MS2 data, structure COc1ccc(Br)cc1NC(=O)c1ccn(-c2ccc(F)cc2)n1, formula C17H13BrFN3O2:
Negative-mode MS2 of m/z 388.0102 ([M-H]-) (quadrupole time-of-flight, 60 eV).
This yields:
Minor (up to 5%): 120.0227
Intermediate (5 to 30%): 78.9196; 134.0403
Dominant (over 30%): 110.0416; 161.0515; 211.9351
